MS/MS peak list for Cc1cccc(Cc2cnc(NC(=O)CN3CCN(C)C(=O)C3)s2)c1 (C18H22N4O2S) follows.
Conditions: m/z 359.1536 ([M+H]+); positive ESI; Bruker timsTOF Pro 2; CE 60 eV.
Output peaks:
# TALL, > 30 %
99.0923
# MEDIUM, 5–30 %
217.0799 / 205.0801 / 127.0872 / 105.0707
# SHORT, ≤ 5 %
231.0586 / 84.0684 / 70.0657
